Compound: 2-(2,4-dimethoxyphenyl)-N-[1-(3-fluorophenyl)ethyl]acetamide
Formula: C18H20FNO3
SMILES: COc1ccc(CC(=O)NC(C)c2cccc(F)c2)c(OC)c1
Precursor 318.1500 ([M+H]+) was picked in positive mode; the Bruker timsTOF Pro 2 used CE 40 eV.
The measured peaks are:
strong (>30%): 151.076 [C9H11O2+] 123.061 [C8H8F+] 121.065
medium (5-30%): 103.055 91.055
weak (<5%): 77.040
